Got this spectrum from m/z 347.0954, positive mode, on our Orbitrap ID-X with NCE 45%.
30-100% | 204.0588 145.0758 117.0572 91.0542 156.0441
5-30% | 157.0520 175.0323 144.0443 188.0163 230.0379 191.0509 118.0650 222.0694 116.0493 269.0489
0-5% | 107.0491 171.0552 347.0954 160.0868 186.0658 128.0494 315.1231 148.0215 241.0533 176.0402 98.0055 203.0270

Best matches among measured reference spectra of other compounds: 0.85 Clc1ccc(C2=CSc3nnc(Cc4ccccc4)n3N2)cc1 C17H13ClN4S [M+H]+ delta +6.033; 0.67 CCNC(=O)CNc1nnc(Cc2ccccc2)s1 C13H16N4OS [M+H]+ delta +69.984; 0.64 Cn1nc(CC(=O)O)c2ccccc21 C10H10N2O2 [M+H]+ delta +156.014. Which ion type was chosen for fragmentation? [M+H]+. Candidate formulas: C13H21F3O3S2 (-0.9 ppm), C19H14N4OS (-2.0 ppm), C20H15N2O2P (+2.9 ppm), C11H13ClF2N8O (+3.6 ppm); 51 CHNOPSFCl formulas within 5 ppm. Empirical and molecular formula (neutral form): C19H14N4OS. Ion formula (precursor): C19H15N4OS+. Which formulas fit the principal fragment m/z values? 204.0588 C10H10N3S+, 117.0572 C8H7N+, 91.0542 C7H7+. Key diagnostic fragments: 91.0542 = benzyl/tropylium. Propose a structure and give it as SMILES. c1ccc(Cc2nnc3n2N=C(c2cc4ccccc4o2)CS3)cc1.
